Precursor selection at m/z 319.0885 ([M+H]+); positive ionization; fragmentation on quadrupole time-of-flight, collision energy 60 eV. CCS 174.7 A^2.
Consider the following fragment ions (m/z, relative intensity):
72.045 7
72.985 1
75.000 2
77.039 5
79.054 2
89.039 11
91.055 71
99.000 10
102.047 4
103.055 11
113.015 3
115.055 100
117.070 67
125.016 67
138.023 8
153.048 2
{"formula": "C13H19ClN2O3S", "groups": "amide, sulfonamide, benzene ring, aryl chloride", "smiles": "CC(C)c1ccc(Cl)c(S(=O)(=O)NCC(=O)N(C)C)c1"}
